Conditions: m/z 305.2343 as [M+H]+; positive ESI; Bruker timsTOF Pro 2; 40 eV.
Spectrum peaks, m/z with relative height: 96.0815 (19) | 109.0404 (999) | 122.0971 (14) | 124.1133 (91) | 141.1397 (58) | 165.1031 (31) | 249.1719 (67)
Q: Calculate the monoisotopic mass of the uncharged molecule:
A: 304.2263
Q: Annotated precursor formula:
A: C17H29N4O+
Q: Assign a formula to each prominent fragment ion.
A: 249.1719 C13H21N4O+, 165.1031 C9H13N2O+, 141.1397 C8H17N2+, 124.1133 C8H14N+, 109.0404 C5H5N2O+
Q: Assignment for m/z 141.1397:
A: C8H17N2+
Q: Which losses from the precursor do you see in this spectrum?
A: C4H8 (butene) to 249.1719
Q: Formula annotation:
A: C17H28N4O
Q: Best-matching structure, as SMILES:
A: Cc1c(C(=O)NC2CCN3CCCCC23)cnn1C(C)(C)C
